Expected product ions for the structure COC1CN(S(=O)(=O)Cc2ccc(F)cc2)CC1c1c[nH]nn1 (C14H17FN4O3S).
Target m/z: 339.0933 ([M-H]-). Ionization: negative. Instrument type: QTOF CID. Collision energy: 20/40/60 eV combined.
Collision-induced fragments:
107.049 48
108.057 67 C5H6N3-
135.068 114 C6H7N4-
167.094 999 C7H11N4O-
275.132 25
339.093 208 C14H16FN4O3S-
Ion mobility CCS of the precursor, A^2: 171.3
